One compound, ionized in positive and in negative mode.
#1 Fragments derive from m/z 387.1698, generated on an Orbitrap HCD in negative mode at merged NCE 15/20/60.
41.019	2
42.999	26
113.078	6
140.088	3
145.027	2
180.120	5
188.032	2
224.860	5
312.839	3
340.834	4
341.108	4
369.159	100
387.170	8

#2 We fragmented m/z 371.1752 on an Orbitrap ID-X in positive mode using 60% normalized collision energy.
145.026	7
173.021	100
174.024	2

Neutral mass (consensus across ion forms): 388.1771 from 387.1698 as [M-H]-; 388.1785 from 371.1752 as [M+H-H2O]+
1. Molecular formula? C17H24BF3N2O4
2. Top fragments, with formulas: from the [M-H]- precursor, 369.159 C17H21BF3N2O3-, 113.078 C5H10BO2-
3. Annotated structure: CC(C)CC(NC(=O)C(C)(C)NC(=O)c1ccccc1C(F)(F)F)B(O)O
